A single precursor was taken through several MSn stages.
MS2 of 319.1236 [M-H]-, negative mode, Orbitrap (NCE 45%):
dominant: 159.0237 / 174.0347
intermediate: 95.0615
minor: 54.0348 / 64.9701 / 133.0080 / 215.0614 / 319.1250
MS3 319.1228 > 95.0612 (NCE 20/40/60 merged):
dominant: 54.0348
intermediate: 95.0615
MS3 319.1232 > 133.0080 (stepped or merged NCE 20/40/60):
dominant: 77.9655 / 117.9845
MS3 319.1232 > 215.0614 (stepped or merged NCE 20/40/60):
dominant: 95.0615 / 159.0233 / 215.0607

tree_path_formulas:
C15H19N4O2S- -(C10H12N2O2S)-> C5H7N2-
C15H19N4O2S- -(C12H14N2)-> C3H5N2O2S-
Formula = C15H20N4O2S
Smiles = Cc1nn(C)cc1S(=O)(=O)NCC1Cc2ccccc2CN1
